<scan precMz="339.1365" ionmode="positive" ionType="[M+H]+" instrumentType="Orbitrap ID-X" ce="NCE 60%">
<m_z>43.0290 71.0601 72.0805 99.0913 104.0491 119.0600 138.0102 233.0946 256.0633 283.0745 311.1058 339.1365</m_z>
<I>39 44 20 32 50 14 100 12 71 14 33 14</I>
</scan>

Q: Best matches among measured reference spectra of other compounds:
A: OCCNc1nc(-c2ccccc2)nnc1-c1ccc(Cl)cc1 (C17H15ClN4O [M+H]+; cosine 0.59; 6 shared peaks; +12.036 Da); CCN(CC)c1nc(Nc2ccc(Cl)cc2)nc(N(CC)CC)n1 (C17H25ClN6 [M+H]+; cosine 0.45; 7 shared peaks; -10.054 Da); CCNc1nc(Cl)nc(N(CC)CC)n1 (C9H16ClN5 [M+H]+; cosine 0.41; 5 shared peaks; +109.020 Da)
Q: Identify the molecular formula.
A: C19H19ClN4
Q: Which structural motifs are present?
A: benzene ring, aryl chloride
Q: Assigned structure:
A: CCN(CC)c1nc(-c2ccc(Cl)cc2)nnc1-c1ccccc1
